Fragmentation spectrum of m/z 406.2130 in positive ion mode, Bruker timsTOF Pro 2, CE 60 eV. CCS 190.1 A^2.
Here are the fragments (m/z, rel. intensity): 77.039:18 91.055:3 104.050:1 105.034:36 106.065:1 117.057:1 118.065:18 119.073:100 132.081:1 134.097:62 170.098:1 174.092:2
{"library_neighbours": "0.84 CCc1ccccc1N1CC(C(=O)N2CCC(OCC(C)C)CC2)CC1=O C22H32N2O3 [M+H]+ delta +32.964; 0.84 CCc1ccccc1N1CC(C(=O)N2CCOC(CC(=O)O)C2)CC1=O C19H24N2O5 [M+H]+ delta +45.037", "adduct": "[M+H]+", "candidate_formulas": "C16H29ClFN7O2 (+0.5 ppm), C24H27N3O3 (+1.2 ppm), C16H28F5N3O3 (+1.6 ppm), C13H29F2N5O7 (+5.5 ppm), C29H27NO (-8.7 ppm); 82 CHNOPSFCl formulas within 10 ppm", "formula": "C24H27N3O3", "fragments": "134.097 C9H12N+; 119.073 C8H9N+; 105.034 C7H5O+", "groups": "amide, lactam, benzene ring, piperazine", "smiles": "CCc1ccccc1N1CC(C(=O)N2CCN(C(=O)c3ccccc3)CC2)CC1=O"}
